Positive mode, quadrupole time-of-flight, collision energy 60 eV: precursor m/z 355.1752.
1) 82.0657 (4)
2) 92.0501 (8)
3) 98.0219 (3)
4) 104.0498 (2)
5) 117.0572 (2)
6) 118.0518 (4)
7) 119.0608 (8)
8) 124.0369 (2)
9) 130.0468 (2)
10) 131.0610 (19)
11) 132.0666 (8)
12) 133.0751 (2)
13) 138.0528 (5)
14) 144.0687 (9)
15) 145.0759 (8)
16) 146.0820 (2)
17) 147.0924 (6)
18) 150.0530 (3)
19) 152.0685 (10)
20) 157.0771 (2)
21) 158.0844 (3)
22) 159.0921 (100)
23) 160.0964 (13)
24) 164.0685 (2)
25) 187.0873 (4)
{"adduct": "[M+H]+", "neutral_mass": "354.1667", "formula": "C17H21F3N4O", "fragments": "159.0921 C10H11N2+; 152.0685 C6H9F3N+; 144.0687 C9H8N2+", "groups": "amide, primary amine, benzene ring, piperidine, imidazole, trifluoromethyl", "smiles": "c1cccc2c1nc(CC)n2CC(=O)N1CC(N)CCC1C(F)(F)F"}
